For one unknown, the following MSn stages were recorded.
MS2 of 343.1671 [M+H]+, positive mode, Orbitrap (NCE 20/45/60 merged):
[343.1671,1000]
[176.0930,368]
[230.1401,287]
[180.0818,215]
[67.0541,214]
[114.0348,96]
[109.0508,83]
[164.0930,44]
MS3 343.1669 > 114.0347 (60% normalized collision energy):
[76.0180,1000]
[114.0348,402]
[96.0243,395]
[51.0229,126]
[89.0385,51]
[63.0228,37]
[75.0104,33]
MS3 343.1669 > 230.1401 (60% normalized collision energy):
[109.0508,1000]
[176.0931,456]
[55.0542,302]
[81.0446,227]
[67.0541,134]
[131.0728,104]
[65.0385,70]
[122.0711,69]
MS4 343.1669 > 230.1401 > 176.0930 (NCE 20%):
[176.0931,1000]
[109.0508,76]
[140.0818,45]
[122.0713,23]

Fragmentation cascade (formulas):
C17H20FN6O+ -(C12H15N5)-> C5H5FNO+
C17H20FN6O+ -(C5H4FNO)-> C12H16N5+ -(C4H6)-> C8H10N5+
1. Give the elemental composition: C17H19FN6O
2. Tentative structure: Cc1nc2ncnn2c(N2CCC(COc3ccc(F)cn3)C2)c1C
